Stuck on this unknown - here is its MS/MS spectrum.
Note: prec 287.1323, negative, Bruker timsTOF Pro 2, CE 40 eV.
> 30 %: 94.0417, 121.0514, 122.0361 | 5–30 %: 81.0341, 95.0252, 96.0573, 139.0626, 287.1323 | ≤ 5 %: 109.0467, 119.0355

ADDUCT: [M-H]-
FORMULA: C15H17FN4O
SMILES: O=C(CCc1nnc[nH]1)NC1CCCc2ccc(F)cc21
